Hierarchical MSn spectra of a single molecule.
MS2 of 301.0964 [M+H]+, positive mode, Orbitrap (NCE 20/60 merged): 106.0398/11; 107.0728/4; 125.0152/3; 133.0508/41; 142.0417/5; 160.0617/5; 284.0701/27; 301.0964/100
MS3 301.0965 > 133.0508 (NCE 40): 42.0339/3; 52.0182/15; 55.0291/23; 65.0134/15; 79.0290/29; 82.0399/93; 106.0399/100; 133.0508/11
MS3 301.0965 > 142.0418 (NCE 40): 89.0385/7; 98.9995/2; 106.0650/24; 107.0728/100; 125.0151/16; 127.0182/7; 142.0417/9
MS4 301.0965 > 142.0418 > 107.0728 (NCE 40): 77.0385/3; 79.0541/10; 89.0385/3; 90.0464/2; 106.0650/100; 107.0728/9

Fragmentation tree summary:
C14H14ClN6+ -(C8H9ClN2)-> C6H5N4+
C14H14ClN6+ -(C7H5N5)-> C7H9ClN+ -(Cl)-> C7H9N+
Formula: C14H13ClN6
Smiles: CNc1nc(Nc2ccc(C)c(Cl)c2)c2nccnc2n1
